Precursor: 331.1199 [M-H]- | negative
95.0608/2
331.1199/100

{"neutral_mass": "332.1273", "formula": "C19H16N4O2", "rdbe": "14", "smiles": "Cc1cc(C(=O)Nc2cccc(-c3nc4ccccc4o3)c2)n(C)n1", "instrument": "Orbitrap ID-X", "collision_energy": "NCE 20%"}
